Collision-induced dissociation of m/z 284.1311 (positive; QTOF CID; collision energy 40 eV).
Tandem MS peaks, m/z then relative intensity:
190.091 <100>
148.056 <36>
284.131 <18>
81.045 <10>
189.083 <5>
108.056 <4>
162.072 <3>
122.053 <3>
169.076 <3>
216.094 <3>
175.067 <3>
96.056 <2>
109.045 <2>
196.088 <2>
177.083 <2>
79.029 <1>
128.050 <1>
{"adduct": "[M+H]+", "candidate_formulas": "C15H14FN5 (+1.8 ppm), C12H15F2N5O (-2.3 ppm), C11H19F2NO5 (+2.5 ppm), C7H18FN7O2S (+4.1 ppm), C12H20F3NOS (+7.3 ppm); 20 CHNOPSFCl formulas within 10 ppm", "formula": "C15H14FN5", "fragments": "190.091 C11H11FN2+, 189.083 C11H10FN2+, 108.056 C5H6N3+, 81.045 C4H5N2+", "smiles": "c1ccnc(NCc2ccc(-n3ccnc3C)c(F)c2)n1"}
